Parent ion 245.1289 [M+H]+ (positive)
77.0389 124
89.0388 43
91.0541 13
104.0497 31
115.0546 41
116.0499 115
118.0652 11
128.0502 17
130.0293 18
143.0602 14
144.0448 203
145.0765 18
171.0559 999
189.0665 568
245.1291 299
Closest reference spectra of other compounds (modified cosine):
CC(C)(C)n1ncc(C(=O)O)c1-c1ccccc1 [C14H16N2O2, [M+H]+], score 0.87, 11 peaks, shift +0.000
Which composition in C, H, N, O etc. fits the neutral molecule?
C14H16N2O2
In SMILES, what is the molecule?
CC(C)Cn1ncc(C(=O)O)c1-c1ccccc1
Instrument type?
Bruker timsTOF Pro 2
Which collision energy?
stepped 20/40/60 eV
CCS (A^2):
155.0
